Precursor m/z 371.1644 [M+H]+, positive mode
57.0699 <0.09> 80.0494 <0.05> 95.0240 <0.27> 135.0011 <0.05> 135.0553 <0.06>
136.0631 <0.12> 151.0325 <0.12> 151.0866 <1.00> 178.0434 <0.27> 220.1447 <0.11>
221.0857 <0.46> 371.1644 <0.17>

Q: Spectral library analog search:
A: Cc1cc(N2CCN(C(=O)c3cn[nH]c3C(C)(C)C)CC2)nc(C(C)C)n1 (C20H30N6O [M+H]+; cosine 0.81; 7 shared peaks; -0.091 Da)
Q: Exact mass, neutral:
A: 370.1576
Q: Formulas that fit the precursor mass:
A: C18H22N6OS (-1.2 ppm), C19H23N4O2P (+3.4 ppm), C20H22F4O2 (+4.1 ppm); 43 CHNOPSFCl formulas within 5 ppm
Q: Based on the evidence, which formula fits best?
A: C18H22N6OS
Q: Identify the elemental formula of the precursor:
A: C18H23N6OS+
Q: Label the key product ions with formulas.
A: 221.0857 C10H13N4S+, 178.0434 C8H8N3S+, 151.0866 C8H11N2O+, 136.0631 C7H8N2O+, 95.0240 C4H3N2O+
Q: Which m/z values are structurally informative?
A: 57.0699 = butyl cation
Q: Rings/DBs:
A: 11
Q: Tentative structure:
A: CC(C)(C)c1[nH]ncc1C(=O)N1CCN(c2ncnc3sccc23)CC1
Q: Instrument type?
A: Orbitrap ID-X, MSn scans merged into one pseudo-MS2
Q: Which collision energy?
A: stepped or merged NCE 20/40/45/60
